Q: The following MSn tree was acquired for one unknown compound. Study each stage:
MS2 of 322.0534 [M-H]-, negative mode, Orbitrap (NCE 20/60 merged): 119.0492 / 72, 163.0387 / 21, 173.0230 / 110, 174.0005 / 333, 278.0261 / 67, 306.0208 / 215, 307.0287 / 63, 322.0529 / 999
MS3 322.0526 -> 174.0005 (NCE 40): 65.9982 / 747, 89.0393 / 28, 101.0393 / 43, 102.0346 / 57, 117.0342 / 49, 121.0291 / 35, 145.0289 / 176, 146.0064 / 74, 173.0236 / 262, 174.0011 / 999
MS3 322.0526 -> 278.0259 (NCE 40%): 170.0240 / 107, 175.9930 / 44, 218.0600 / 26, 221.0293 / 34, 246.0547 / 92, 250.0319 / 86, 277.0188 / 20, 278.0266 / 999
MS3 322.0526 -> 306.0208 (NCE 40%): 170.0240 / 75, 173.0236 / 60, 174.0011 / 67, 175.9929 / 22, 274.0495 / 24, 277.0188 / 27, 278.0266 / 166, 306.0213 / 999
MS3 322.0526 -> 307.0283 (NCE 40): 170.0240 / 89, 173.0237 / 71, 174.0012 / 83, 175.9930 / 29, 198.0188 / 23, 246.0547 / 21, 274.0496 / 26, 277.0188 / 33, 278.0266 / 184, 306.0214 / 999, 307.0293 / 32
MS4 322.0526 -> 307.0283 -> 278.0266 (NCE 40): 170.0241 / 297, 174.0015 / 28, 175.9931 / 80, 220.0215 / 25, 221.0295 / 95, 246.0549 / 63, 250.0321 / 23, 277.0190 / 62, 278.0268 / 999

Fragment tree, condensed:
C18H12NO3S- -(C2H4O)-> C16H8NO2S-
C18H12NO3S- -(CH4)-> C17H8NO3S-
formula	C18H13NO3S
smiles	CCc1cc2c(=O)c(-c3nc4ccccc4s3)coc2cc1O
